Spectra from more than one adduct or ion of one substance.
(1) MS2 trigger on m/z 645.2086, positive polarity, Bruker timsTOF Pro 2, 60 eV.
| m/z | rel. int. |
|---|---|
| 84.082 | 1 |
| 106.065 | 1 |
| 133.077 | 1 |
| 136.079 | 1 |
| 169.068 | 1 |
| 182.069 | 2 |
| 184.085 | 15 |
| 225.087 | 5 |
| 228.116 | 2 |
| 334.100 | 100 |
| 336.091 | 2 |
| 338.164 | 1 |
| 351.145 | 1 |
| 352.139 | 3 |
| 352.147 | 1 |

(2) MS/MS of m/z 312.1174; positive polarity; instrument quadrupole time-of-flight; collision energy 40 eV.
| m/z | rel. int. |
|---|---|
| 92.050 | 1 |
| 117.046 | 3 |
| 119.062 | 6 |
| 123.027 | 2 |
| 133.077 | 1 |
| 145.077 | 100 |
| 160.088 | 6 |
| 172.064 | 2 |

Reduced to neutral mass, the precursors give 311.1097 from 645.2086 as [2M+Na]+; 311.1101 from 312.1174 as [M+H]+.
Determine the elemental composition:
C17H17N3OS
Major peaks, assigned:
from the [M+H]+ precursor, 160.088 C9H10N3+, 145.077 C9H9N2+, 119.062 C7H7N2+
Molecular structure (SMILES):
Cc1cccc2nc(CNC(=O)CSc3ccccc3)cn12
